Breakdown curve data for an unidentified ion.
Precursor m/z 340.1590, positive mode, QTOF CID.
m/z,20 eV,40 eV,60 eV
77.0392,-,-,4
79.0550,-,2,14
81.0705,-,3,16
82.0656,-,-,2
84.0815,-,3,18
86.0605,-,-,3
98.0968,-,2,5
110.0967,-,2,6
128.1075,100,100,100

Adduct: [M+H]+
Formula: C15H19F2N5O2
Smiles: OCC1CCCCN1Cc1nnnn1-c1ccc(OC(F)F)cc1
Name: [1-({1-[4-(difluoromethoxy)phenyl]-1H-1,2,3,4-tetrazol-5-yl}methyl)piperidin-2-yl]methanol
